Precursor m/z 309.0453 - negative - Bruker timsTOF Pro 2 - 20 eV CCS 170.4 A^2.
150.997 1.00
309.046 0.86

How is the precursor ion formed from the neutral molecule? [M-H]-
Formula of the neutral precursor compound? C15H10N4O2S
Top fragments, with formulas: 150.997 C6H3N2OS-
Calculate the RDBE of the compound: 13
Give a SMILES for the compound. O=c1[nH]c2ccccc2nc1Cn1cnc2ccsc2c1=O
